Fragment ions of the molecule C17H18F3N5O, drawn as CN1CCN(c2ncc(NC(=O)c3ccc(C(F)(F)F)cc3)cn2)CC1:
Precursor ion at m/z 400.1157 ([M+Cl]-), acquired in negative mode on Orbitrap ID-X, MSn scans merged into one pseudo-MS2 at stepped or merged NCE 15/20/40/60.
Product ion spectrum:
41.9983:33 145.0268:915 218.1043:160 293.0651:30 346.1279:22 364.1387:999
